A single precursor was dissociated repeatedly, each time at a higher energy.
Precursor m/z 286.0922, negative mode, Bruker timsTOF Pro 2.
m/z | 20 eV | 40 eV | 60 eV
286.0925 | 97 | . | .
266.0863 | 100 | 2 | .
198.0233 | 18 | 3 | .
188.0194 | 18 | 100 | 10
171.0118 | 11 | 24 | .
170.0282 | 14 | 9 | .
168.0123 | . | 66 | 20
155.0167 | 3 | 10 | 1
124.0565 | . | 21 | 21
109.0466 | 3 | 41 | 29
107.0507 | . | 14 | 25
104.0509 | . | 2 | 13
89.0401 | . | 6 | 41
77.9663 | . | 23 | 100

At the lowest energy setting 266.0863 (C13H16NO3S-) is the base peak; at the highest, 77.9663 (NO2S-) is.
{"adduct": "[M-H]-", "fragments": "266.0863 C13H16NO3S-, 188.0194 C7H7FNO2S-, 170.0282 C7H8NO2S-, 168.0123 C7H6NO2S-, 109.0466 C7H6F-, 89.0401 C7H5-, 77.9663 NO2S-", "formula": "C13H18FNO3S", "smiles": "Cc1ccc(S(=O)(=O)NCC2CCCC2O)c(F)c1"}
